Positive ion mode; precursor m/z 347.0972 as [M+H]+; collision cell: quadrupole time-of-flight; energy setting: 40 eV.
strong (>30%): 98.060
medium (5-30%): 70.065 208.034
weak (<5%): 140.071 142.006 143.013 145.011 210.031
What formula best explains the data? C15H17ClF2N2O3
Q: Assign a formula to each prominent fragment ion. 208.034 C8H9ClF2NO+, 98.060 C5H8NO+, 70.065 C4H8N+
Putative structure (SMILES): O=C(CC1CCCC(=O)N1)Nc1cccc(Cl)c1OCC(F)F
